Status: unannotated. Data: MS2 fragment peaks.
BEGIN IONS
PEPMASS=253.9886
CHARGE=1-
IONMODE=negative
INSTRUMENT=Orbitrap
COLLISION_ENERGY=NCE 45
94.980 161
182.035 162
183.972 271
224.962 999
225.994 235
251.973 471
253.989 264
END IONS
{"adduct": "[M-H]-", "neutral_mass": "254.9966", "precursor_ion": "C10H6Cl2N3O-", "fragments": "225.994 C9H6Cl2N3-; 224.962 C9H3Cl2N2O-; 183.972 C8H4Cl2N-", "neutral_losses": "CO (carbon monoxide) to 225.994", "formula": "C10H7Cl2N3O", "rdbe": "8", "class": "Diazanaphthalenes / Benzodiazines", "groups": "aniline nitrogen; guanidine; benzene ring; aryl chloride", "smiles": "O=C1CN2Cc3c(ccc(Cl)c3Cl)NC2=N1", "name": "anagrelide"}
